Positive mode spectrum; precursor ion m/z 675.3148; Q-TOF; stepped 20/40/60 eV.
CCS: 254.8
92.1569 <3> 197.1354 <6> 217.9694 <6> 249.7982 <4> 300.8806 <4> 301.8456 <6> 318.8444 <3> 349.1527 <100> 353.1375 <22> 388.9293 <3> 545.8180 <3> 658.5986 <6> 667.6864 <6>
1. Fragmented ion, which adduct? [2M+Na]+
2. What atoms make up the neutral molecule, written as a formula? C19H22N2O3
3. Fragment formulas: 349.1527 C19H22N2NaO3+
